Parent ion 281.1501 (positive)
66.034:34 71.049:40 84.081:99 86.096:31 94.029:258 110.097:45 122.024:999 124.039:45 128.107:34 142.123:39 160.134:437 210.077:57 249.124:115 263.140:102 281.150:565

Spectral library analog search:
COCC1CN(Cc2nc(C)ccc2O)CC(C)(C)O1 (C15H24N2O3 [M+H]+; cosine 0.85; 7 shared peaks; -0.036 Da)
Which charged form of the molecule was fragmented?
[M+H]+
Formula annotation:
C14H20N2O4
Any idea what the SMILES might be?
COCC1CN(C(=O)c2ccc(O)nc2)CC(C)(C)O1
Which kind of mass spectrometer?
Bruker timsTOF Pro 2
Energy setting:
stepped 20/40/60 eV
Collision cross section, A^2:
162.8
